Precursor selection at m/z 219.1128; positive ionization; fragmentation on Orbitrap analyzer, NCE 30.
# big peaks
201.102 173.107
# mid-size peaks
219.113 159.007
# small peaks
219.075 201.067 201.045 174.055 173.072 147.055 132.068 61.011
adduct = [M+H]+
neutral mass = 218.1055
formula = C12H14N2O2
neutral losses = H2O (water) to 201.102, CH2O2 (formic acid (or H2O + CO)) to 173.107
smiles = CC(C)(Cc1nc2ccccc2[nH]1)C(=O)O
name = 3-(1H-1,3-benzodiazol-2-yl)-2,2-dimethylpropanoic acid
